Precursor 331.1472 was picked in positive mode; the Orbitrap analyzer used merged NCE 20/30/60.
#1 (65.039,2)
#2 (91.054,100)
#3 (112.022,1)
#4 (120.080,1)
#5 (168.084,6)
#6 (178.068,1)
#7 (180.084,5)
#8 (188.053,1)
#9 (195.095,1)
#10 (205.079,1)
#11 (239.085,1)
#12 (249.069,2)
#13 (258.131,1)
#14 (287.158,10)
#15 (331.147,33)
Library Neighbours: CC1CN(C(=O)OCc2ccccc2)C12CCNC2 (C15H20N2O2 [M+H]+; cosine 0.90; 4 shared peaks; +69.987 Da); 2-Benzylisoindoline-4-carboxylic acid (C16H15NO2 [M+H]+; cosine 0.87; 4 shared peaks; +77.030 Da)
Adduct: [M+H]+
Neutral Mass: 330.1402
Candidate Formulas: C18H22N2O2S (-0.8 ppm), C26H18 (-2.8 ppm), C12H28Cl2N4S (-3.8 ppm), C20H23ClO2 (+3.8 ppm); 27 CHNOPSFCl formulas within 5 ppm
Formula: C18H22N2O2S
Precursor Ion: C18H23N2O2S+
Neutral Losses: CO2 (carbon dioxide) to 287.158
Rdbe: 9
Smiles: O=C(NCc1nc(C2CCCCC2)cs1)OCc1ccccc1
